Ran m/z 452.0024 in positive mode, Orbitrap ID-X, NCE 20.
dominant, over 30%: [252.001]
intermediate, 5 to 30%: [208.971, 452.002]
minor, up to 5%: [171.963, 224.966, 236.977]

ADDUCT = [M+H]+
FORMULA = C16H14BrN5O4S
SMILES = Cc1ccc([N+](=O)[O-])cc1S(=O)(=O)N(C)N=Cc1cnc2ccc(Br)cn12
NAME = PIK-75
